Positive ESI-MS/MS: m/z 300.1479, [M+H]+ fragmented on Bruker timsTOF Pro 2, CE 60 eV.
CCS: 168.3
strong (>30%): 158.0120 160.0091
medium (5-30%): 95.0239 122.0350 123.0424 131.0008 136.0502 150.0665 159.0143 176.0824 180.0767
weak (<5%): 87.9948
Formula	C14H22ClN3O2
Groups	methoxy; aniline nitrogen; piperidine; aryl chloride
Smiles	COC1CCN(c2cnn(C(C)(C)C)c(=O)c2Cl)CC1
